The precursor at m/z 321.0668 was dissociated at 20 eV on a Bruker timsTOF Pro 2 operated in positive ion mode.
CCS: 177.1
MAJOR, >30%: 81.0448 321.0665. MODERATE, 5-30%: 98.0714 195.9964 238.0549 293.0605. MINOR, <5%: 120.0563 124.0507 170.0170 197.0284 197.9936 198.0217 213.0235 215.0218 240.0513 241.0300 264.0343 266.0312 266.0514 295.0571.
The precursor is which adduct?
[M+H]+
What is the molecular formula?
C13H10ClFN6O
Identify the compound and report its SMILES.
c1(Cl)cccc(-n2cc(C(=O)NCc3ncc[nH]3)nn2)c1F
